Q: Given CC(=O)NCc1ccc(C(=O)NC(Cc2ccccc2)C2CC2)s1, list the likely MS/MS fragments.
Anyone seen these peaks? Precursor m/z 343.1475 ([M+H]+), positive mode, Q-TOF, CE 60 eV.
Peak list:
78.0345 99
91.0549 999
97.0114 158
105.0708 40
110.9912 138
112.0226 380
115.0550 86
117.0706 75
128.0632 50
129.0705 40
130.0784 36
140.0178 72
CCS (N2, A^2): 181.7
